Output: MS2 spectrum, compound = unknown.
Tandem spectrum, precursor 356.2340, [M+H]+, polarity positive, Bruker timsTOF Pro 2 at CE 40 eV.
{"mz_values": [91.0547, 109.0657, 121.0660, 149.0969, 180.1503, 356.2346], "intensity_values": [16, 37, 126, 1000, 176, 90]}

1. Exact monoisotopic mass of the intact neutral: 355.2260
2. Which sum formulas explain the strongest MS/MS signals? 180.1503 C10H18N3+, 149.0969 C10H13O+, 121.0660 C8H9O+
3. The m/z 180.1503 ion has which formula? C10H18N3+
4. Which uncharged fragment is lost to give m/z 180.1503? C11H12O2
5. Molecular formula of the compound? C21H29N3O2
6. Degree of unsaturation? 9
7. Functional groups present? amide; methoxy; benzene ring; piperidine; imidazole
8. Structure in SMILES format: COc1ccc(C(C)(C)C(=O)N2CCCC(Cc3nccn3C)C2)cc1
